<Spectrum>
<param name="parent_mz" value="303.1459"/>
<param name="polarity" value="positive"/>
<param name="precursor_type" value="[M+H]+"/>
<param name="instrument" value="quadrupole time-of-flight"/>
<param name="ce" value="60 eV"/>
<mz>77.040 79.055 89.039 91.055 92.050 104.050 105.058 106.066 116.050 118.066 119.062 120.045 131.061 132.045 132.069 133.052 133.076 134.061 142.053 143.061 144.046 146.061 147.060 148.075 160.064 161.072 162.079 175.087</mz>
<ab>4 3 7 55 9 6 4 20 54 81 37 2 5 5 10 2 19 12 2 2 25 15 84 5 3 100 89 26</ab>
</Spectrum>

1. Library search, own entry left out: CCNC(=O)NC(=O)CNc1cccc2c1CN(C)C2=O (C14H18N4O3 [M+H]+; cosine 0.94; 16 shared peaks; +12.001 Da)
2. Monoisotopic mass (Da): 302.1379
3. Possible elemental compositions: C14H26Cl2F2 (+2.2 ppm), C15H18N4O3 (+2.4 ppm), C15H26O2S2 (+4.0 ppm), C15H21ClF2N2 (+8.2 ppm); 32 CHNOPSFCl formulas within 10 ppm
4. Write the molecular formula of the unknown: C15H18N4O3
5. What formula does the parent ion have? C15H19N4O3+
6. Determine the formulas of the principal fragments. 162.079 C9H10N2O+, 161.072 C9H9N2O+, 118.066 C8H8N+
7. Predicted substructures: amide; lactam; imide; aniline nitrogen; urea; benzene ring
8. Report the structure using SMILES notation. CN1Cc2c(NCC(=O)NC(=O)NC3CC3)cccc2C1=O
